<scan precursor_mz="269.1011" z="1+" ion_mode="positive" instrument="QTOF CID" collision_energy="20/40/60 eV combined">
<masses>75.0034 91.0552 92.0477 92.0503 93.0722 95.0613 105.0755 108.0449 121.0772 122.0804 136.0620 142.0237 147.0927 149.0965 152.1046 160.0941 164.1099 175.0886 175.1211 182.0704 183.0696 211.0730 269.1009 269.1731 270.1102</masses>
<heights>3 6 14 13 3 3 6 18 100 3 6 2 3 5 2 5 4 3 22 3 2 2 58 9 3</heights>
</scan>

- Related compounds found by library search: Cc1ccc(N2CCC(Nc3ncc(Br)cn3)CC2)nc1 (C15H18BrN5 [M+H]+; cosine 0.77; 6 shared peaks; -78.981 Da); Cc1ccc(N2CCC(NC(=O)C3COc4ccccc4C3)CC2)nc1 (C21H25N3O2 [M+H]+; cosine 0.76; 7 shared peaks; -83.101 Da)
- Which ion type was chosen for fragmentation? [M+Na]+
- neutral_monoisotopic_mass: 246.1117
- Formula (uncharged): C12H14N4O2
- Structure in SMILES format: COC(=O)N1CCC(Nc2ncccc2C#N)C1
